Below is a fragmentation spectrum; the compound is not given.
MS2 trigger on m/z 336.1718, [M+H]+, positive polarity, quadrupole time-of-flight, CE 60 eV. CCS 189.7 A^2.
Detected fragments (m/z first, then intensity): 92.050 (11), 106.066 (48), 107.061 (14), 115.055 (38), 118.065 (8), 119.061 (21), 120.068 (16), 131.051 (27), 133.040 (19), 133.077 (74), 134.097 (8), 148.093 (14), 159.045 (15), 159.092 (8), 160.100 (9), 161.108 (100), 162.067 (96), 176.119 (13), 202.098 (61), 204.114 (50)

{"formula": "C20H21N3O2", "groups": "amide, aniline nitrogen, benzene ring, pyridine, pyrrolidine", "smiles": "O=C(NCc1ccc(N2CCCC2)nc1)C1=Cc2ccccc2OC1"}
